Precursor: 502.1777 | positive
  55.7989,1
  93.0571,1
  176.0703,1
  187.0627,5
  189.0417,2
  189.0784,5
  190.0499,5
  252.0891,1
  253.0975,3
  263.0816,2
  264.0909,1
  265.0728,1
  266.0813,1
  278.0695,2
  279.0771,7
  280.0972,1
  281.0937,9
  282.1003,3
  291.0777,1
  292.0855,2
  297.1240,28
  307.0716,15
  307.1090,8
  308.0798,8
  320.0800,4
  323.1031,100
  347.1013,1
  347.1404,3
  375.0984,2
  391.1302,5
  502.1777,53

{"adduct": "[M+H]+", "formula": "C28H24FN3O5", "fragments": "391.1302 C22H19N2O5+, 323.1031 C18H15N2O4+, 307.0716 C17H11N2O4+, 190.0499 C10H8NO3+, 189.0784 C11H11NO2+, 187.0627 C11H9NO2+", "class": "Ethers", "smiles": "COc1cc2nccc(Oc3ccc(NC(=O)C4(C(=O)Nc5ccc(F)cc5)CC4)cc3)c2cc1OC", "name": "Cabozantinib", "instrument": "Orbitrap ID-X", "collision_energy": "stepped or merged NCE 20/60"}
